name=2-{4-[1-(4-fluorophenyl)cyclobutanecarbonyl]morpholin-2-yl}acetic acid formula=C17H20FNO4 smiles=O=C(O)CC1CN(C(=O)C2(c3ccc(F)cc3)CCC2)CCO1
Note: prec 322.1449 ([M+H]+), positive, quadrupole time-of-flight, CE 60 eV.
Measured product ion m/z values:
83.0298: 6; 101.0392: 40; 109.0456: 90 = C7H6F+; 115.0551: 10; 121.0456: 100 = C8H6F+; 128.0630: 5; 129.0715: 7; 133.0457: 11 = C9H6F+; 134.0531: 11 = C9H7F+; 135.0615: 13 = C9H8F+; 147.0612: 6 = C10H8F+; 149.0770: 8 = C10H10F+
